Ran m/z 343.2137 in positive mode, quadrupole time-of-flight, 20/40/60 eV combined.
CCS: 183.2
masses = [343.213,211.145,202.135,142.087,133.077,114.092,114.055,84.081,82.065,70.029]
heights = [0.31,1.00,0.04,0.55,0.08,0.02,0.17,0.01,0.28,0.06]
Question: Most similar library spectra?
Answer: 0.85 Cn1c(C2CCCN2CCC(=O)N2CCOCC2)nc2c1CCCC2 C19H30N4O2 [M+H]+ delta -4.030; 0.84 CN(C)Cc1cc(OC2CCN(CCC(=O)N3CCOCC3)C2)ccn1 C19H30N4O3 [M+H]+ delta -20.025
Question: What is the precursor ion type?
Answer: [M+H]+
Question: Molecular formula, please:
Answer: C19H26N4O2
Question: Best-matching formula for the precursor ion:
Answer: C19H27N4O2+
Question: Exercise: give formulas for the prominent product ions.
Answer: 211.145 C11H19N2O2+; 202.135 C12H16N3+; 142.087 C7H12NO2+; 133.077 C8H9N2+; 114.055 C5H8NO2+; 82.065 C5H8N+; 70.029 C3H4NO+
Question: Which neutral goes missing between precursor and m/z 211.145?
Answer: C8H8N2
Question: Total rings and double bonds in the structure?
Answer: 9
Question: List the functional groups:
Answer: amide, tertiary amine, benzene ring, morpholine, pyrrolidine, imidazole
Question: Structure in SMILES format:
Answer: Cn1c(C2CCCN2CCC(=O)N2CCOCC2)nc2ccccc21
Question: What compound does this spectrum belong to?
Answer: 3-[2-(1-methyl-1H-1,3-benzodiazol-2-yl)pyrrolidin-1-yl]-1-(morpholin-4-yl)propan-1-one
